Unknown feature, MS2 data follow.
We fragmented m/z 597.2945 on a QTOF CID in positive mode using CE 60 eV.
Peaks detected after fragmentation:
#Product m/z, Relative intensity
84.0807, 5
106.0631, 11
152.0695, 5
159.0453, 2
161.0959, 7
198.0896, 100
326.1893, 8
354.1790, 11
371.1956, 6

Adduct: [2M+Na]+
Neutral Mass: 287.1521
Precursor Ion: C34H42N2NaO6+
Fragments: 198.0896 C11H13NNaO+; 161.0959 C11H13O+; 152.0695 C8H10NO2+; 106.0631 C5H9NNa+; 84.0807 C5H10N+
Formula: C17H21NO3
Rdbe: 8
Groups: carboxylic acid; amide; benzene ring
Smiles: Cc1ccccc1C1CC1C(=O)NC(C)(C(=O)O)C1CC1
Name: 2-cyclopropyl-2-{[2-(2-methylphenyl)cyclopropyl]formamido}propanoic acid
